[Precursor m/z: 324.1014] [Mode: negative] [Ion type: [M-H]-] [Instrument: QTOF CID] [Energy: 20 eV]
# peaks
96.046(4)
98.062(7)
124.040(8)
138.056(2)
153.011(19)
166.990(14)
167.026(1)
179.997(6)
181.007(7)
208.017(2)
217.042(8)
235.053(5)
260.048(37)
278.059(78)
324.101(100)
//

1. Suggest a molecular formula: C16H20ClNO4
2. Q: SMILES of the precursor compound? CCOC1CC(O)(CNC(=O)C2COc3ccc(Cl)cc32)C1
